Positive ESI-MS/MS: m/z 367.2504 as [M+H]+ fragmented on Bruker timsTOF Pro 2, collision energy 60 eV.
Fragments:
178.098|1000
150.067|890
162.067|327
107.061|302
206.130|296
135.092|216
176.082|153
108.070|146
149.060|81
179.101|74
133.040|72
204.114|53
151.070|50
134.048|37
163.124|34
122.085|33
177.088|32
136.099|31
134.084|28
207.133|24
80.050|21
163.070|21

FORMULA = C22H30N4O
SMILES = CCN(CC)c1ccc(CNC(=O)N2CCCC2Cc2ccccc2)cn1
